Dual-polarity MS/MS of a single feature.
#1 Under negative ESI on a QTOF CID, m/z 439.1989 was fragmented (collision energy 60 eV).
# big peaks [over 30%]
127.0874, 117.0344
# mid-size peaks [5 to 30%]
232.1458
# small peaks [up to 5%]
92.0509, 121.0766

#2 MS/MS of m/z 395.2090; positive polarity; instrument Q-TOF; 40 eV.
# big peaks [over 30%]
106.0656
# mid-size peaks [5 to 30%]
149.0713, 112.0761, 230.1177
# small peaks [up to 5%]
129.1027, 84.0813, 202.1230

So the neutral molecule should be 394.2007 from 439.1989 as [M+HCOO]-; 394.2017 from 395.2090 as [M+H]+.
Formula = C22H26N4O3
Fragments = from the [M+H]+ precursor, 230.1177 C14H16NO2+; 149.0713 C8H9N2O+; 129.1027 C6H13N2O+; 112.0761 C6H10NO+; 106.0656 C7H8N+
Smiles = NC(=O)Nc1ccc(CNC(=O)C2CCCN(C(=O)Cc3ccccc3)C2)cc1
